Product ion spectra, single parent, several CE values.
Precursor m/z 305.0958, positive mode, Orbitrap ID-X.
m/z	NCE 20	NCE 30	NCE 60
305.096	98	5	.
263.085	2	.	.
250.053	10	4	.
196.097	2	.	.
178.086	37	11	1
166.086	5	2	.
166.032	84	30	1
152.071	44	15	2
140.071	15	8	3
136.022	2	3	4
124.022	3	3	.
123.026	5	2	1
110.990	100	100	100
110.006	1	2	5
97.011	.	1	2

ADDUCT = [M+H]+
FRAGMENTS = 178.086 C10H12NO2+, 166.032 C8H8NOS+, 152.071 C8H10NO2+, 140.071 C7H10NO2+, 110.990 C5H3OS+
FORMULA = C15H16N2O3S
SMILES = Cc1cc(OC2CN(C(=O)c3cccs3)C2)cc(=O)n1C
